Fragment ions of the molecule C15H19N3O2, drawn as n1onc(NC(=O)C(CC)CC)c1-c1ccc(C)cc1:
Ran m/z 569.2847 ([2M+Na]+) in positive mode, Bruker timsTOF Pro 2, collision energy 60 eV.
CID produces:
296.137 30
179.079 13
163.085 100
156.043 4
134.059 6
Collision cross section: 249.9
